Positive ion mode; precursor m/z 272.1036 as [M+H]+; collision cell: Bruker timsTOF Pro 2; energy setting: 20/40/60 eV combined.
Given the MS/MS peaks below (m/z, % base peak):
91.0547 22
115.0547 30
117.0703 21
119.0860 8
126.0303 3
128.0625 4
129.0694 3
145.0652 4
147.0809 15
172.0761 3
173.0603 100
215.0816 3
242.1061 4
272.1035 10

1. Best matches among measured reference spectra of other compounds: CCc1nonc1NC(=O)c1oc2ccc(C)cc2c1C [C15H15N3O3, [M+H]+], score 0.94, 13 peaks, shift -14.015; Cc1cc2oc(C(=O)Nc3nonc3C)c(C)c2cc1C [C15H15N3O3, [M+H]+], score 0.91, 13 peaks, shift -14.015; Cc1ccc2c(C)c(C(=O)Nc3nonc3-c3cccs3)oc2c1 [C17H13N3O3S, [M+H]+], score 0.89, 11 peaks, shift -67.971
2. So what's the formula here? C14H13N3O3
3. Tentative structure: Cc1ccc2oc(C(=O)Nc3nonc3C)c(C)c2c1
4. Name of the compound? 3,5-dimethyl-N-(4-methyl-1,2,5-oxadiazol-3-yl)-1-benzofuran-2-carboxamide
